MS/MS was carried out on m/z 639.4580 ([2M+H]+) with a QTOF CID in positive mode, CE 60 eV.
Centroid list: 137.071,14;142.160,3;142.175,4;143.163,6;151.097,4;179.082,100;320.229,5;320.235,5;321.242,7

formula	C18H29N3O2
smiles	C1CCCCCC(CNC(=O)CCc2c(C)nc(C)[nH]c2=O)C1
